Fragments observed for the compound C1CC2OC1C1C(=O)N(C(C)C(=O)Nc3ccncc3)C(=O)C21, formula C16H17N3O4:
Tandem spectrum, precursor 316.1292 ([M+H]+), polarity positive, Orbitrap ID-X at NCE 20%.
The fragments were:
large (above 30% of base peak): 316.129. medium (5-30%): 95.060. small (below 5%): 96.044, 194.081.
